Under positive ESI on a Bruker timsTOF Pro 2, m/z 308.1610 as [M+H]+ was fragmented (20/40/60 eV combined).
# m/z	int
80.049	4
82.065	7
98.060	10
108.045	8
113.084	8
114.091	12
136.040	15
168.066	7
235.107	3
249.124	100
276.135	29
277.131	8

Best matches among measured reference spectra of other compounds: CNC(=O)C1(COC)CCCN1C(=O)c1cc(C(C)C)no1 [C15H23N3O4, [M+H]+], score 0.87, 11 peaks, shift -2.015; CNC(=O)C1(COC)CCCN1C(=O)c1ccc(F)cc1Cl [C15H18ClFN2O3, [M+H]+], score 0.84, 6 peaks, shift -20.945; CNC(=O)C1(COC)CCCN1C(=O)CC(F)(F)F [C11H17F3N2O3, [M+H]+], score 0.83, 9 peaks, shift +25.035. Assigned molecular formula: C15H21N3O4. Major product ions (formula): 276.135 C14H18N3O3+, 249.124 C13H17N2O3+, 136.040 C7H6NO2+, 114.091 C6H12NO+, 98.060 C5H8NO+. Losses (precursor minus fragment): CH4O (methanol) to 276.135. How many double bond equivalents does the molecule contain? 7. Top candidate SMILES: CNC(=O)C1(COC)CCCN1C(=O)c1cc(C2CC2)no1.
